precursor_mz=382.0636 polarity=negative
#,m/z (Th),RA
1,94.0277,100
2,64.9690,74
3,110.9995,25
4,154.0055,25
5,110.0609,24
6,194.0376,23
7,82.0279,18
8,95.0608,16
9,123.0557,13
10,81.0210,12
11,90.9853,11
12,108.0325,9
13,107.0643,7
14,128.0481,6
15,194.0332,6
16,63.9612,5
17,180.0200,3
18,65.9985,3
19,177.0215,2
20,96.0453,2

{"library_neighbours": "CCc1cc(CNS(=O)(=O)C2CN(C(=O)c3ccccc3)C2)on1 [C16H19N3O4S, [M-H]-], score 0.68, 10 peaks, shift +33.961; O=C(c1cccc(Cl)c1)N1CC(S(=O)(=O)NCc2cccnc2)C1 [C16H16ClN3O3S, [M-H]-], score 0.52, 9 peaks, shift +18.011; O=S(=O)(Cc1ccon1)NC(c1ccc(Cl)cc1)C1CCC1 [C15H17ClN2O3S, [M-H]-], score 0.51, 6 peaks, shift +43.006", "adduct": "[M-H]-", "formula": "C16H18ClN3O4S", "fragments": "194.0376 C10H9ClNO-; 154.0055 C7H5ClNO-; 123.0557 C6H7N2O-; 110.9995 C6H4Cl-; 110.0609 C6H8NO-; 95.0608 C5H7N2-; 82.0279 C4H4NO-; 64.9690 HO2S-", "smiles": "CCc1cc(CNS(=O)(=O)C2CN(C(=O)c3cccc(Cl)c3)C2)on1", "instrument": "Bruker timsTOF Pro 2", "collision_energy": "60 eV", "ccs": "192.6"}
